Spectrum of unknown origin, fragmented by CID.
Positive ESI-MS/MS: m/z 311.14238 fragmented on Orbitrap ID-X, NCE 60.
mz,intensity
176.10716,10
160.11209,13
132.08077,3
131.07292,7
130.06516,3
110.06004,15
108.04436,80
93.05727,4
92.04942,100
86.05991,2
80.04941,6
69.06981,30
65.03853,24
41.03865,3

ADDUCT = [M+H]+
NEUTRAL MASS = 310.1351
FORMULA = C15H22N2O3S
GROUPS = aniline nitrogen, sulfonamide, benzene ring, morpholine
SMILES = O=S(=O)(c1ccc(NC2CCCC2)cc1)N1CCOCC1
